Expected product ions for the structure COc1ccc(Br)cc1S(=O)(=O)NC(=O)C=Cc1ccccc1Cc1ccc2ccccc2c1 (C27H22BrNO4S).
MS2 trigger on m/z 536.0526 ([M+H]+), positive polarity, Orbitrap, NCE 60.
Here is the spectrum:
mz	relative abundance
115.054	23
141.070	100
228.094	23
229.102	36
